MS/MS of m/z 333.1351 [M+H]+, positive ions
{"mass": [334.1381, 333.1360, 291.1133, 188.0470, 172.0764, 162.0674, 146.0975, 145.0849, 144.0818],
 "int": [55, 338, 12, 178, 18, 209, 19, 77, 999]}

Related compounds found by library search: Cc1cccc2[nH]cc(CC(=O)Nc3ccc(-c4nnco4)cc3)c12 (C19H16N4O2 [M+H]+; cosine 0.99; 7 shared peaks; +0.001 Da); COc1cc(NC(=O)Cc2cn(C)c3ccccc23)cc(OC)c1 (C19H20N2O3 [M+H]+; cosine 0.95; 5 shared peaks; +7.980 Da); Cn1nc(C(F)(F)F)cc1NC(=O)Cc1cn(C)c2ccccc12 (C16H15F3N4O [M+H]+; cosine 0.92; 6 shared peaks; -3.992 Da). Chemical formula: C19H16N4O2. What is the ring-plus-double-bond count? 14. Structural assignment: c1(NC(=O)Cc2c[nH]c3cc(C)ccc23)ccc(-c2nnco2)cc1. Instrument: Bruker timsTOF Pro 2. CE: 20 eV. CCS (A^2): 187.6.
